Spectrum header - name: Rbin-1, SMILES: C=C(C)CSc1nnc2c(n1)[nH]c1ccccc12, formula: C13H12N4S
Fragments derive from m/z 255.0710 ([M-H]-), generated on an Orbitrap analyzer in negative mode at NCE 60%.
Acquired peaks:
INTENSE [30-100%]	172.010
MODERATE [5-30%]	41.014	57.975	66.009	142.041	167.036 [C9H3N4-]
FAINT [0-5%]	87.027 [C4H7S-]	115.030
